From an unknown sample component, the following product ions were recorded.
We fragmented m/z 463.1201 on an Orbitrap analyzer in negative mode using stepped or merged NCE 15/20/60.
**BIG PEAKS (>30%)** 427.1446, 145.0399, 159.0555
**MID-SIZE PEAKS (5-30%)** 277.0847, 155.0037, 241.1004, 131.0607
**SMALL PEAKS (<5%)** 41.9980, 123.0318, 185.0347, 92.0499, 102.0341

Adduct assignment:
[M+Cl]-
Neutral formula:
C21H24N4O4S
Which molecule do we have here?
N-{4-[butyl(methyl)sulfamoyl]phenyl}-2-(4-oxoquinazolin-3(4H)-yl)acetamide
Write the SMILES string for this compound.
CCCCN(C)S(=O)(=O)c1ccc(NC(=O)Cn2cnc3ccccc3c2=O)cc1
